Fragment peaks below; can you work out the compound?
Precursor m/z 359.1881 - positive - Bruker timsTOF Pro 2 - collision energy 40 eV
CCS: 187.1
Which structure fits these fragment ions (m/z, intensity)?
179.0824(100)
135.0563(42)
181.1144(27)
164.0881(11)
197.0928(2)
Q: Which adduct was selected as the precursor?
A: [M+H]+
Q: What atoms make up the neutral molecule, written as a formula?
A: C19H23FN4O2
Q: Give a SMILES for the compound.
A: C1CC(c2ccc(F)cn2)CCN1C(=O)c1n[nH]c2c1CC(C)OC2C
